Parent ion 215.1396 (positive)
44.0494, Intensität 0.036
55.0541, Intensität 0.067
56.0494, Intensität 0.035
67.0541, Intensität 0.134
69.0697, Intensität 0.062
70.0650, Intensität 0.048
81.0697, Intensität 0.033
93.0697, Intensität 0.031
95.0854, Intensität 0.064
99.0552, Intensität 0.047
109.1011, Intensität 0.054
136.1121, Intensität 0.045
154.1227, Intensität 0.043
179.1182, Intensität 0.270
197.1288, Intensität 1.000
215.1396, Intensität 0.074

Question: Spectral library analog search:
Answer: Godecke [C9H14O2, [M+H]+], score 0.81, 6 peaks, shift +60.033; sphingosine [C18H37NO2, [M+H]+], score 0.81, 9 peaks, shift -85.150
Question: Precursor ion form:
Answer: [M+H]+
Question: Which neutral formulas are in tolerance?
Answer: C10H18N2O3 (+2.7 ppm)
Question: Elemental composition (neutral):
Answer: C10H18N2O3
Question: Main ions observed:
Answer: 197.1288 C10H17N2O2+; 179.1182 C10H15N2O+; 95.0854 C7H11+; 67.0541 C5H7+; 55.0541 C4H7+
Question: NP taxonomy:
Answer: Alkaloids; Histidine alkaloids; Imidazole alkaloids
Question: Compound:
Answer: d-Desthiobiotin
Question: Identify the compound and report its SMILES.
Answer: CC1NC(=O)NC1CCCCCC(=O)O
Question: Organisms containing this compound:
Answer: Escherichia coli
Question: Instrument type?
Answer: Orbitrap ID-X
Question: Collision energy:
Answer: stepped or merged NCE 20/30/60
